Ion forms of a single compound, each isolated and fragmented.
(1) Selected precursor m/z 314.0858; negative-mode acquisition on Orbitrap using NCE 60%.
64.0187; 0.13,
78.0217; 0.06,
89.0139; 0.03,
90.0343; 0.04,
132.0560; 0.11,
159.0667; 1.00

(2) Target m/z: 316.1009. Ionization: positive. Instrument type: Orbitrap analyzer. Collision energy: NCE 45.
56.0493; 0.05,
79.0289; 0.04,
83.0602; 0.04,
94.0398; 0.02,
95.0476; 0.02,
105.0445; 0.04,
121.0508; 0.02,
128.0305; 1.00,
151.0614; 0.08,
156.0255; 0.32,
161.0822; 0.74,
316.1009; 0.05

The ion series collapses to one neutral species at 315.0931 from 314.0858 as [M-H]-, 315.0936 from 316.1009 as [M+H]+.
{"formula": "C15H11F2N5O", "fragments": "from the [M-H]- precursor, 90.0343 C6H4N-", "smiles": "c1(NC(=O)c2ccc3nnc(C4CC4)n3n2)ccc(F)c(F)c1"}
